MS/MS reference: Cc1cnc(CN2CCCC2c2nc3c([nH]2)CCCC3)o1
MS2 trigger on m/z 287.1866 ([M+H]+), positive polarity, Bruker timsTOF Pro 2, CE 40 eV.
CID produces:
- mz[175.123] = 24
- mz[165.102] = 30
- mz[163.123] = 20
- mz[147.092] = 4
- mz[123.092] = 44
- mz[96.044] = 100
- mz[82.065] = 4
- mz[70.065] = 16
